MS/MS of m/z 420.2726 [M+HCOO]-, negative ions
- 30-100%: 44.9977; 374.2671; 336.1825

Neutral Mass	375.2747
Candidate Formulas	C19H33N7O (-0.7 ppm), C21H36F3NO (-1.3 ppm), C24H35F2N (+1.7 ppm), C16H34FN7O2 (-3.7 ppm); 8 CHNOPSFCl formulas within 5 ppm
Formula	C19H33N7O
Fragments	374.2671 C19H32N7O-
Smiles	CC(C)N1CCN(C2CCN(C(=O)NC3CCc4ncnn4C3)CC2)CC1
Instrument	Orbitrap ID-X
Collision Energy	20% (normalized)
